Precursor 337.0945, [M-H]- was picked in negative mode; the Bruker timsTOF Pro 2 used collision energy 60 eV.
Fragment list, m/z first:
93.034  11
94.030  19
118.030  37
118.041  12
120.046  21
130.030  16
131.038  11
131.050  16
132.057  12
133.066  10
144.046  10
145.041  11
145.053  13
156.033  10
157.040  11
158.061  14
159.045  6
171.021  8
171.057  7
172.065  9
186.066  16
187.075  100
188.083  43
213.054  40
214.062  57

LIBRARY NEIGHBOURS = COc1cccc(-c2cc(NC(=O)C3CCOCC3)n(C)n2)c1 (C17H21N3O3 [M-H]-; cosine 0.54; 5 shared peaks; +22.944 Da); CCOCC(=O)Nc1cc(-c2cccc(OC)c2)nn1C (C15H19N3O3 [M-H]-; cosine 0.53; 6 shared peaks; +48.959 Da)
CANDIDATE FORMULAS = C17H14N4O4 (+0.8 ppm), C10H20F2O10 (-2.0 ppm), C14H15FN4O5 (-2.6 ppm), C13H22O8S (-5.2 ppm); 84 CHNOPSFCl formulas within 10 ppm
FORMULA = C17H14N4O4
GROUPS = amide; benzene ring; pyridine; pyrazole
SMILES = C(=O)(Nc1n[nH]c(C)c1-c1ccc2c(c1)OCO2)c1cccnc1O
NAME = N-[4-(1,3-dioxaindan-5-yl)-5-methyl-1H-pyrazol-3-yl]-2-hydroxypyridine-3-carboxamide
